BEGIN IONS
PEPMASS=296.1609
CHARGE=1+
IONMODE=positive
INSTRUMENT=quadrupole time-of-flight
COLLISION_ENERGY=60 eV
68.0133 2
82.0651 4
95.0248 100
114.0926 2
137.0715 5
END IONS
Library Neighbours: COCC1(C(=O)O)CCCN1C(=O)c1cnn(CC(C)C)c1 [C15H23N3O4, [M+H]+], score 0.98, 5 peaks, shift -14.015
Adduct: [M+H]+
Formula: C14H21N3O4
Precursor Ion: C14H22N3O4+
Groups: carboxylic acid; amide; methoxy; pyrrolidine; pyrazole
Smiles: CCCn1cc(C(=O)N2CCCC2(COC)C(=O)O)cn1
